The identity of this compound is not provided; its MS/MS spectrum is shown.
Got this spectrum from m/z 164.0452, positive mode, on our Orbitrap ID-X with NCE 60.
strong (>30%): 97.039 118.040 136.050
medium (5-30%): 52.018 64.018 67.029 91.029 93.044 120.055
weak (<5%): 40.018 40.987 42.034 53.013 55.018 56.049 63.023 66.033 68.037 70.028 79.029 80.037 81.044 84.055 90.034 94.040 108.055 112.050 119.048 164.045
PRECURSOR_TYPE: [M+H]+
Neutral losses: CO (carbon monoxide) to 136.050, CO2 (carbon dioxide) to 120.055, CH2O2 (formic acid (or H2O + CO)) to 118.040
Candidate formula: C7H5N3O2
Substructures: carboxylic acid; imidazole; pyrimidine
Connectivity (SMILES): O=C(O)c1cnc2nccn2c1
Common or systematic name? IMIDAZO[1,2-A]PYRIMIDINE-6-CARBOXYLIC ACID
